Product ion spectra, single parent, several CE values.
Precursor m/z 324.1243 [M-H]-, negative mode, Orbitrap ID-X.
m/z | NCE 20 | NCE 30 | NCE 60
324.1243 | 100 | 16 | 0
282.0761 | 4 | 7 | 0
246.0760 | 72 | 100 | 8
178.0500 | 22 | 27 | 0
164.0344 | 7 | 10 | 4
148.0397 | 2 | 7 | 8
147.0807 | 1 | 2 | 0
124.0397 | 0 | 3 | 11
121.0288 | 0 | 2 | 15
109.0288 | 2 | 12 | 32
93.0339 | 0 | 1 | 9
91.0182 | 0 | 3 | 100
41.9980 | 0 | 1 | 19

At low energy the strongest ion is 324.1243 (C19H18NO4-), but at high energy 91.0182 (C6H3O-) outgrows it.
FORMULA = C19H19NO4
SMILES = C1(C(O)(CNC(=O)c2ccc3c(c2)OCO3)c2ccccc2)CC1
